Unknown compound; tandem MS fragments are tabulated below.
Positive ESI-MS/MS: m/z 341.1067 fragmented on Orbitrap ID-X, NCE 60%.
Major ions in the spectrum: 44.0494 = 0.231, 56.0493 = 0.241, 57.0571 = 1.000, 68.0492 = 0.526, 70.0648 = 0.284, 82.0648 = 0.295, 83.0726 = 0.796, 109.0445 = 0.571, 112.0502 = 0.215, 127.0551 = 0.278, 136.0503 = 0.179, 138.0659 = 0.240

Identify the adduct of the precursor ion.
[M+H]+
What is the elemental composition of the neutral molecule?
C14H17FN4O3S
Structure, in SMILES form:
Cc1cc(F)cc(S(=O)(=O)N2CCCC(c3n[nH]c(=O)[nH]3)C2)c1
Which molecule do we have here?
5-[1-(3-fluoro-5-methylbenzenesulfonyl)piperidin-3-yl]-2,3-dihydro-1H-1,2,4-triazol-3-one
